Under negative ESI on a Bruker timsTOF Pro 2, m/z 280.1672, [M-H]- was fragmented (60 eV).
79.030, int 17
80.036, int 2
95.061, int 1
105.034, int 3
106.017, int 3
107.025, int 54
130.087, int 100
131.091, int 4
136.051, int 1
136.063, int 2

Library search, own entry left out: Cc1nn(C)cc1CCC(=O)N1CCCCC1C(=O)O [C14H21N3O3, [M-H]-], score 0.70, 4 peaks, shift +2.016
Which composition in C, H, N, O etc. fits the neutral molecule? C14H23N3O3
Identify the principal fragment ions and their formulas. 130.087 C6H12NO2-, 107.025 C5H3N2O-, 79.030 C4H3N2-
Which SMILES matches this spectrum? CCC(C)C(NC(=O)Cc1ccn(C(C)C)n1)C(=O)O
